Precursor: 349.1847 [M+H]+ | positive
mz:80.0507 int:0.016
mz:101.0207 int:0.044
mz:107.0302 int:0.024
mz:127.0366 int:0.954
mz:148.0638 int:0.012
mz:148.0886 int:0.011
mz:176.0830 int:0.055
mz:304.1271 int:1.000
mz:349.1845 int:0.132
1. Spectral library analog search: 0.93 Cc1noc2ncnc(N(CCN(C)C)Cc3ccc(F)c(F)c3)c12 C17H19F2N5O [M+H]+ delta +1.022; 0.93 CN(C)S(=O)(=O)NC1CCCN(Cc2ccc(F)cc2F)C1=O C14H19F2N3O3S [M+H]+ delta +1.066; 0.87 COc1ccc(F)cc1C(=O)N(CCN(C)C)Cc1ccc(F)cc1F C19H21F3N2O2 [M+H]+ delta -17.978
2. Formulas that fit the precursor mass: C13H28N6OS2 (+2.4 ppm), C18H22F2N4O (+3.6 ppm), C10H24N10O2S (-8.7 ppm); 42 CHNOPSFCl formulas within 10 ppm
3. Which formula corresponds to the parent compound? C18H22F2N4O
4. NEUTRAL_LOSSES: C2H7N (dimethylamine or ethylamine) to 304.1271
5. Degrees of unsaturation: 9
6. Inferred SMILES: CNc1cc(C(=O)N(CCN(C)C)Cc2ccc(F)c(F)c2)ccn1
7. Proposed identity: N-[(3,4-difluorophenyl)methyl]-N-[2-(dimethylamino)ethyl]-2-(methylamino)pyridine-4-carboxamide
8. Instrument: Bruker timsTOF Pro 2
9. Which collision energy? stepped 20/40/60 eV
10. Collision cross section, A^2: 185.4
